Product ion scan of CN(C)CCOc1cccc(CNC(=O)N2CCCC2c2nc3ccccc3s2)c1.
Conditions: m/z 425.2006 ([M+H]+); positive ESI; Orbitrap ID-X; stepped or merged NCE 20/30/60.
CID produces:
```text
205.080 100 <C11H13N2S+>
136.022 97 <C7H6NS+>
70.065 89 <C4H8N+>
221.129 46 <C12H17N2O2+>
231.059 16 <C12H11N2OS+>
188.053 16 <C11H10NS+>
425.201 16 <C23H29N4O2S+>
72.081 15 <C4H10N+>
175.045 6 <C10H9NS+>
178.123 6 <C11H16NO+>
186.037 6 <C11H8NS+>
71.073 4 <C4H9N+>
173.030 4 <C10H7NS+>
```
